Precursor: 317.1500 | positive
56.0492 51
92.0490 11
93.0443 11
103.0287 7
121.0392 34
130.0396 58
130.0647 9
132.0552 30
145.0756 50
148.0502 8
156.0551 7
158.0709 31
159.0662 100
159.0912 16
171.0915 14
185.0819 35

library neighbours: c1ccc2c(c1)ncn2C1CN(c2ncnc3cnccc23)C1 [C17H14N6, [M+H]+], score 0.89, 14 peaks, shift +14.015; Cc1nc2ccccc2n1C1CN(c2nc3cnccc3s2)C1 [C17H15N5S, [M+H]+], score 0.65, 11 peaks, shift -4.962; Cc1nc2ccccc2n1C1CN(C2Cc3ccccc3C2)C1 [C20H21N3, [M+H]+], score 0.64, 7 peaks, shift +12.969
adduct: [M+H]+
candidate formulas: C9H22ClFN6O3 (+0.4 ppm), C10H20N8O2S (-0.9 ppm), C15H22F2N2OS (+2.0 ppm), C18H16N6 (-2.9 ppm), C9H24N4O6S (+3.4 ppm); 22 CHNOPSFCl formulas within 5 ppm
formula: C18H16N6
rdbe: 14
groups: benzene ring; pyridine; imidazole; pyrimidine
smiles: Cc1nc2ccccc2n1C1CN(c2ncnc3ncccc23)C1
instrument: Orbitrap ID-X
collision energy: 60% (normalized)
